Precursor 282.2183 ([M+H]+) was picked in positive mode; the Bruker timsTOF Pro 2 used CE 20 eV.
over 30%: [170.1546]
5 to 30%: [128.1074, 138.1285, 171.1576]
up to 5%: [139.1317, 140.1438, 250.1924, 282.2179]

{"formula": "C15H27N3O2", "smiles": "c1(CCC)noc(CN2CCCC2(CCC)COC)n1"}
